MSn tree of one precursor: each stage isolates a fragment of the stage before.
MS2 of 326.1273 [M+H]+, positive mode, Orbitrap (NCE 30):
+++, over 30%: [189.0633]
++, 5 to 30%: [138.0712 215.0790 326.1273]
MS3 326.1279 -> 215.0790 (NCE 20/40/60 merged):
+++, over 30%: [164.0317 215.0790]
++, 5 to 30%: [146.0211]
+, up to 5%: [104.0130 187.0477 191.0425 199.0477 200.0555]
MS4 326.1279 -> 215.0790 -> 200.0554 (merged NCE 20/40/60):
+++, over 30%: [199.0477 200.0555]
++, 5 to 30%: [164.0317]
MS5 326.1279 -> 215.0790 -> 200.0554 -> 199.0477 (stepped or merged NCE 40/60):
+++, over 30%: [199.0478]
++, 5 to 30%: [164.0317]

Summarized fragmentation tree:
C16H16F4N3+ -(C6H6FN)-> C10H10F3N2+ -(CH3)-> C9H7F3N2+ -(H)-> C9H6F3N2+
1. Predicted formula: C16H15F4N3
2. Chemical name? 1-(2-fluorophenyl)-4-[4-(trifluoromethyl)pyridin-2-yl]piperazine
3. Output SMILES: c1(C(F)(F)F)ccnc(N2CCN(c3ccccc3F)CC2)c1
